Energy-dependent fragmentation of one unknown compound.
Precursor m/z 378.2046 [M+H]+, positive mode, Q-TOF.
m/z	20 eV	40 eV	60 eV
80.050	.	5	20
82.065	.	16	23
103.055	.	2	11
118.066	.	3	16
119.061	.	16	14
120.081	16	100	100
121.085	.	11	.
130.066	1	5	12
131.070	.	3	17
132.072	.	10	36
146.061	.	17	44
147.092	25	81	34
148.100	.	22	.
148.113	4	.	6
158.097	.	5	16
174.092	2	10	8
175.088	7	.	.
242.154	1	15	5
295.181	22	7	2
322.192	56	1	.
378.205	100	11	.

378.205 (C20H24N7O+) is most intense at low collision energy but is overtaken by 120.081 (C8H10N+) at high collision energy.
Q: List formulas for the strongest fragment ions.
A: 242.154 C16H20NO+, 158.097 C11H12N+, 148.100 C9H12N2+, 147.092 C9H11N2+, 146.061 C9H8NO+, 130.066 C9H8N+, 120.081 C8H10N+, 119.061 C7H7N2+
Q: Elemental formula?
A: C20H23N7O
Q: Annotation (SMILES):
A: Cc1cccc2c1N(C(=O)C1CCN(c3ccc4nnnn4n3)CC1)CCC2
